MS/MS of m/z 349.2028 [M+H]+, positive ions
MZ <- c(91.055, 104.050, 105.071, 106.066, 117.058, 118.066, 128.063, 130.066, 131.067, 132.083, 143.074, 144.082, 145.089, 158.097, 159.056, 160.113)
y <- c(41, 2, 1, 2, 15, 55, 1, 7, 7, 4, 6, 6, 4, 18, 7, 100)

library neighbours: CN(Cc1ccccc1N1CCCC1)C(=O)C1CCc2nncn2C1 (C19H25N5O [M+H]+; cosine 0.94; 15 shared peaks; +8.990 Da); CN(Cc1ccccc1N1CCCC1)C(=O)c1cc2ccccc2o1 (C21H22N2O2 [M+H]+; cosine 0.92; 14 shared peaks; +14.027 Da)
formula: C21H24N4O
rdbe: 12
name: N,7-dimethyl-N-{[2-(pyrrolidin-1-yl)phenyl]methyl}imidazo[1,2-a]pyridine-2-carboxamide
smiles: Cc1ccn2cc(C(=O)N(C)Cc3ccccc3N3CCCC3)nc2c1
instrument: Bruker timsTOF Pro 2
collision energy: 60 eV
ccs: 186.9
